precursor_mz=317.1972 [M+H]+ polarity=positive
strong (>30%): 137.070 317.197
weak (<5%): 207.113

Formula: C17H24N4O2
Precursor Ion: C17H25N4O2+
Rdbe: 8
Smiles: COc1c(C)cnc(CN(C)C(=O)c2c(C)nn(C)c2C)c1C
Name: N-[(4-methoxy-3,5-dimethylpyridin-2-yl)methyl]-N,1,3,5-tetramethyl-1H-pyrazole-4-carboxamide
Instrument: Orbitrap ID-X
Collision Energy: 20% (normalized)
